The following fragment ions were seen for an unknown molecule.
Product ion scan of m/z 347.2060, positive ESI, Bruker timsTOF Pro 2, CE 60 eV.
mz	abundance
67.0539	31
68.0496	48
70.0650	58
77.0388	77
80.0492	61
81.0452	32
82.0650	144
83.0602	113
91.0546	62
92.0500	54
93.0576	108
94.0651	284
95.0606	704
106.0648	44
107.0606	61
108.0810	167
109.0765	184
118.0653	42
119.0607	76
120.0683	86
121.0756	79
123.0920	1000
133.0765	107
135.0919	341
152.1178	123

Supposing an [M+H]+ ion, M works out to 347.2060 - 1.0073 = 346.1987 Da.
Mass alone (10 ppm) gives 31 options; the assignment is C16H25F3N4O, error +2.0 ppm, RDBE 5.
So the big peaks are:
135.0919 C8H11N2+, loss of C8H15F3N2O
123.0920 C7H11N2+, loss of C9H15F3N2O
109.0765 C6H9N2+, loss of C10H17F3N2O
95.0606 C5H7N2+, loss of C11H19F3N2O
94.0651 C6H8N+, loss of C10H18F3N3O
Fragments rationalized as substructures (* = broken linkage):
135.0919 *CCC(C*)c1cnn(C)c1
95.0606 *C(*)c1cnn(C)c1
The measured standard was 3-(1-methyl-1H-pyrazol-4-yl)-N-(1,1,1-trifluoro-4,4-dimethylpentan-2-yl)pyrrolidine-1-carboxamide (C16H25F3N4O), SMILES C(CC(C)(C)C)(NC(=O)N1CCC(c2cnn(C)c2)C1)C(F)(F)F.
